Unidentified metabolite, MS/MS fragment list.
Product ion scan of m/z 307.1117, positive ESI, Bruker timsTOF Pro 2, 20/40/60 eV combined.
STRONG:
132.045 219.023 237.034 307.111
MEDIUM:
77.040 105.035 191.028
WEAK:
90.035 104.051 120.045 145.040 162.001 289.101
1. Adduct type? [M+H]+
2. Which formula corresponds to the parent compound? C15H18N2O3S
3. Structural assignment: O=c1c2ccccc2nc(SCC(=O)O)n1CCC(C)C
